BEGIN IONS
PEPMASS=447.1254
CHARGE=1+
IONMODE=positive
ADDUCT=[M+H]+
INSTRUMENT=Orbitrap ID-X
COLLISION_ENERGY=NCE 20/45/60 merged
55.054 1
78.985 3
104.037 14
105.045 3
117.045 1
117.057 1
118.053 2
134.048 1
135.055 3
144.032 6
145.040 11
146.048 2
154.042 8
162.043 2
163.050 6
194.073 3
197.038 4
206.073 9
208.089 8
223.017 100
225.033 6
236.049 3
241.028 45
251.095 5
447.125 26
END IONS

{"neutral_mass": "446.1179", "precursor_ion": "C21H24ClN4O3S+", "fragments": "223.017 C9H7N2O3S+; 206.073 C12H13ClN+; 145.040 C8H5N2O+", "formula": "C21H23ClN4O3S", "rdbe": "12", "groups": "amide, aniline nitrogen, benzene ring, pyridine, pyrrolidine, imidazole, aryl chloride", "smiles": "Cc1ccc(Cl)cc1N1CCC(CNC(=O)c2nc(S(C)(=O)=O)n3ccccc23)C1"}
